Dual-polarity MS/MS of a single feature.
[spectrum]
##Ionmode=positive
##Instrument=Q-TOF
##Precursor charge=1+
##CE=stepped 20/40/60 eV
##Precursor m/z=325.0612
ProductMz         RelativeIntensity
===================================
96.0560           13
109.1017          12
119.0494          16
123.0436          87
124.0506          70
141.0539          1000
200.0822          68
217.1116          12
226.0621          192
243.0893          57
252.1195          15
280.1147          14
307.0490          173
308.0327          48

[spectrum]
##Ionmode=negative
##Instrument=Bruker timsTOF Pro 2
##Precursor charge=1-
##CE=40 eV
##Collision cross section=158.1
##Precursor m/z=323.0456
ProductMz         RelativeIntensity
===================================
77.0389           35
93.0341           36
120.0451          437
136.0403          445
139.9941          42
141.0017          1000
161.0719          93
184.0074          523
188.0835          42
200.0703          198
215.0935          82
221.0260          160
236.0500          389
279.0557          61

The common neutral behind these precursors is 324.0539 from 325.0612 as [M+H]+, 324.0529 from 323.0456 as [M-H]-.
What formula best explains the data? C12H12N4O5S
Identify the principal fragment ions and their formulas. from the [M-H]- precursor, 279.0557 C11H11N4O3S-, 236.0500 C10H10N3O2S-, 184.0074 C7H6NO3S-, 141.0017 C6H5O2S-, 120.0451 C7H6NO-
Output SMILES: Cn1ncc(NS(=O)(=O)c2ccc(C(N)=O)cc2)c1C(=O)O
